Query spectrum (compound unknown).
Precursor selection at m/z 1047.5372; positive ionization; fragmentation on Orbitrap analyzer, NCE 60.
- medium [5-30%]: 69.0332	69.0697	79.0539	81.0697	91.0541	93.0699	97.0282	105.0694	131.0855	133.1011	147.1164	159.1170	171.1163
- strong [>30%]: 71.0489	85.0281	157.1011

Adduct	[M+H-H2O]+
Neutral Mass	1064.5403
Diagnostic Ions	69.0697 = prenyl cation
Formula	C51H84O23
Rdbe	10
Class	Steroids and steroid derivatives / Steroidal glycosides
Name	Protodeltonin
Smiles	CC(CCC1(O)OC2CC3C4CC=C5CC(OC6OC(CO)C(OC7OC(CO)C(O)C(O)C7O)C(O)C6OC6OC(C)C(O)C(O)C6O)CCC5(C)C4CCC3(C)C2C1C)COC1OC(CO)C(O)C(O)C1O
Reported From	Balanites aegyptiaca, Trigonella foenum-graecum, Dioscorea sinoparviflora, Dioscorea saxatilis and others
